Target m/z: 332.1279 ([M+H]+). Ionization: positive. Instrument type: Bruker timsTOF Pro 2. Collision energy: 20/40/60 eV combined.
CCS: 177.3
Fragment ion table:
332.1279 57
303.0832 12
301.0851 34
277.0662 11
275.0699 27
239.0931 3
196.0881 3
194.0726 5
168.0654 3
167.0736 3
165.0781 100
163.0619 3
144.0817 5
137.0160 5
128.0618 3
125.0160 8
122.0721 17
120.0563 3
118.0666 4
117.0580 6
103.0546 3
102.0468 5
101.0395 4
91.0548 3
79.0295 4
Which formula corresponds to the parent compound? C16H18ClN5O
Candidate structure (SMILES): CN1CCN(c2ccc(C(N)=O)nn2)CC1c1ccccc1Cl
